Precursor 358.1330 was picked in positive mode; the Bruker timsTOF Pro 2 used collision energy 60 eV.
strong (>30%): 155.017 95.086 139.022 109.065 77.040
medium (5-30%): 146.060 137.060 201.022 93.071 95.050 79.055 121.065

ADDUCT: [M+H]+
NEUTRAL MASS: 357.1246
PRECURSOR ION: C16H24NO6S+
FRAGMENTS: 155.017 C7H7O2S+; 139.022 C7H7OS+; 109.065 C7H9O+; 95.086 C7H11+; 77.040 C6H5+
DIAGNOSTIC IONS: 77.040 = phenyl
FORMULA: C16H23NO6S
RDBE: 6
GROUPS: carboxylic acid, alcohol, methoxy, sulfonamide, benzene ring
SMILES: C1CCCC(CNS(=O)(=O)c2ccc(OC)cc2CC(=O)O)C1O
NAME: 2-(2-{[(2-hydroxycyclohexyl)methyl]sulfamoyl}-5-methoxyphenyl)acetic acid
